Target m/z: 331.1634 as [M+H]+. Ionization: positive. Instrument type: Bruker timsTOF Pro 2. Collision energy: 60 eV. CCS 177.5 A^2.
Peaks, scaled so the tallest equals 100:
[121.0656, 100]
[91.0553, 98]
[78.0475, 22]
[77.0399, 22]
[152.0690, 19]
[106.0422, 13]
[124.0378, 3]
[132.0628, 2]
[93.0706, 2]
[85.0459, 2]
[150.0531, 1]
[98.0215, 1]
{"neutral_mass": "330.1555", "precursor_ion": "C16H22F3N2O2+", "fragments": "152.0690 C6H9F3N+", "formula": "C16H21F3N2O2", "rdbe": "6", "groups": "amide, methoxy, secondary amine, benzene ring, piperidine, trifluoromethyl", "smiles": "COc1cccc(CNC2CCC(C(F)(F)F)N(C(C)=O)C2)c1"}
